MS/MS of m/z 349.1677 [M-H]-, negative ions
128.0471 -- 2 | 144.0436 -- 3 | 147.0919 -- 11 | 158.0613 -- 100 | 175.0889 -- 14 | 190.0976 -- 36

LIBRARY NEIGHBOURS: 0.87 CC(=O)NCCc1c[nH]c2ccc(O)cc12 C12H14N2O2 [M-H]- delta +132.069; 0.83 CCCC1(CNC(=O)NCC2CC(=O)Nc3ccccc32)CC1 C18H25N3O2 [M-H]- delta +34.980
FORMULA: C20H22N4O2
PRECURSOR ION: C20H21N4O2-
FRAGMENTS: 190.0976 C10H12N3O-, 175.0889 C10H11N2O-, 158.0613 C10H8NO-, 147.0919 C9H11N2-
SMILES: O=C(NCCC1C(=O)Nc2ccccc21)c1ccc(NCC2CC2)nc1
INSTRUMENT: Bruker timsTOF Pro 2
COLLISION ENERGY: 40 eV
CCS: 209.0
